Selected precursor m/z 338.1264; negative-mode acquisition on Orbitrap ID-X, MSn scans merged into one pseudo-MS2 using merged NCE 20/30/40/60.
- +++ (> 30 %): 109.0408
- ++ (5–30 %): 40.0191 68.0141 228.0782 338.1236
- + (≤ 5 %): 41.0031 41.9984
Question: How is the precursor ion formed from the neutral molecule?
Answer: [M-H]-
Question: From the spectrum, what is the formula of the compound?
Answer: C17H17N5O3
Question: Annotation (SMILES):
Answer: n1[nH]c(-c2ccco2)cc1C(=O)N1CCC(Oc2ccnc(C)n2)C1
